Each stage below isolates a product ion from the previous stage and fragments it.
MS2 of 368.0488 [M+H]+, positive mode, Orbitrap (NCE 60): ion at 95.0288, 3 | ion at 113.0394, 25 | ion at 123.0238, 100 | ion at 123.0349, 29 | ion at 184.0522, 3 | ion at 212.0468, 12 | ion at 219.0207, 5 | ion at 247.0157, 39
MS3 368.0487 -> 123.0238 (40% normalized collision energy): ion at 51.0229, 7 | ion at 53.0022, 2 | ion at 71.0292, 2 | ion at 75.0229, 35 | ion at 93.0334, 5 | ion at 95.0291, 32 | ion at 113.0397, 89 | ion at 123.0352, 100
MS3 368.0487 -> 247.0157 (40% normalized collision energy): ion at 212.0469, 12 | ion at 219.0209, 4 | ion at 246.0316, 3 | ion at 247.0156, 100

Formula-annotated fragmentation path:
C20H12ClFNO3+ -(C13H8ClNO2)-> C7H4FO+
From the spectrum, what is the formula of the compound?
C20H11ClFNO3
Resolved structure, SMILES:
O=C(Nc1ccc2c(=O)c3cccc(Cl)c3oc2c1)c1cccc(F)c1
